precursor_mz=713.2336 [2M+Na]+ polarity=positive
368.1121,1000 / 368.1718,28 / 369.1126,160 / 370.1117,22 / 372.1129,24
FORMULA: C16H21F2NO3S
PRECURSOR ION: C32H42F4N2NaO6S2+
INSTRUMENT: Bruker timsTOF Pro 2
COLLISION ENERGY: 40 eV
CCS: 245.1
